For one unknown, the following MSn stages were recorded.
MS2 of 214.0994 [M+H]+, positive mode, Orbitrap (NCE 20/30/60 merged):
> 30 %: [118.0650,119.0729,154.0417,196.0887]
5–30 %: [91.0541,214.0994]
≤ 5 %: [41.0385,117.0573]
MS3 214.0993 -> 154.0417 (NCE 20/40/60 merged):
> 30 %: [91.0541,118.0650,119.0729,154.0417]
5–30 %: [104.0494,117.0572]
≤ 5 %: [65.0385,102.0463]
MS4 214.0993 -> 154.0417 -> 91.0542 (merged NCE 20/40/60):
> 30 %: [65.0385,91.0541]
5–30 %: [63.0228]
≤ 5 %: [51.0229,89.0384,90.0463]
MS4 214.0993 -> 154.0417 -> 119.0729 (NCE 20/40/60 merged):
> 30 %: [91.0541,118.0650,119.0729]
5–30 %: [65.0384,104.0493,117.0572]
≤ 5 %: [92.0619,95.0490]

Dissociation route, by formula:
C11H17ClNO+ -(C3H8O)-> C8H9ClN+ -(CH2ClN)-> C7H7+
C11H17ClNO+ -(C3H8O)-> C8H9ClN+ -(Cl)-> C8H9N+
- Formula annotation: C11H16ClNO
- Output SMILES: CC(C)NCC(O)c1ccccc1Cl
- Give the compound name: Clorprenaline
